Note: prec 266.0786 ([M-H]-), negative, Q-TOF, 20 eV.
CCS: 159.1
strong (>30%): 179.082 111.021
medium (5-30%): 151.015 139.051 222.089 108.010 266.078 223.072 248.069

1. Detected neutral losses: CO2 (carbon dioxide) to 222.089
2. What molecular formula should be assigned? C11H13N3O5
3. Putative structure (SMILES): O=C(O)CN(C(=O)Cn1ccc(=O)[nH]c1=O)C1CC1
